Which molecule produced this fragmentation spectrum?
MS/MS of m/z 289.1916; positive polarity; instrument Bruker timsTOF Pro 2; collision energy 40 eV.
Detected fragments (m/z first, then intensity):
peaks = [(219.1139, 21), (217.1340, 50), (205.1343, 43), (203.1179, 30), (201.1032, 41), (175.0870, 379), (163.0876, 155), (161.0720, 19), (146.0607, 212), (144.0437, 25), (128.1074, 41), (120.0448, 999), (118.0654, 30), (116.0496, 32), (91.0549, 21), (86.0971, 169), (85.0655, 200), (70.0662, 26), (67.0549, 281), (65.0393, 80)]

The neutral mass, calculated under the [M+H]+ assumption, is 289.1916 - 1.0073 = 288.1843 Da.
10 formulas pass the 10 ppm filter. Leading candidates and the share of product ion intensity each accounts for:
C17H24N2O2 +1.9 ppm, 98%
C14H25FN2O3 -2.1 ppm, 28%
C12H25ClN6 +4.9 ppm, 85%
C10H21FN8O +7.2 ppm, 34%
m/z 85.0655 fits C5H9O+ from C17H24N2O2 but has no sub-formula in C12H25ClN6.
Preferred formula C17H24N2O2 -- +1.9 ppm, RDBE 7, strongest fragment support.
With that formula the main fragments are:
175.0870 C10H11N2O+, loss of C7H14O
146.0607 C9H8NO+, loss of C8H17NO
120.0448 C7H6NO+, loss of C10H19NO
85.0655 C5H9O+, loss of C12H16N2O
67.0549 C5H7+, loss of C12H18N2O2
Possible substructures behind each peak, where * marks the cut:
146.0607 *CCOc1ccc(C#N)cc1
120.0448 *Oc1ccc(C#N)cc1
85.0655 *C1CCOCC1
Record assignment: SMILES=CC(C)N(CCOc1ccc(C#N)cc1)C1CCOCC1; formula=C17H24N2O2
